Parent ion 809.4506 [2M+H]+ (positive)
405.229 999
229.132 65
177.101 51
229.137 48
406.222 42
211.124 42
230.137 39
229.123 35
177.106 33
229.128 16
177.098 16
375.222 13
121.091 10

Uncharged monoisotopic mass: 404.2212
Molecular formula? C24H28N4O2
Calculated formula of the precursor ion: C48H57N8O4+
Product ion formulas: 405.229 C24H29N4O2+, 229.132 C14H17N2O+, 211.124 C14H15N2+, 177.101 C10H13N2O+
Unsaturation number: 13
Connectivity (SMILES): Cc1ccccc1-n1nccc1C1OCCC1C(=O)NCC(C)(C)c1ccncc1
What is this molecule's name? (2S,3S)-N-[2-methyl-2-(pyridin-4-yl)propyl]-2-[1-(2-methylphenyl)-1H-pyrazol-5-yl]oxolane-3-carboxamide
MS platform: Bruker timsTOF Pro 2
Energy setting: 20/40/60 eV combined
CCS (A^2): 282.1
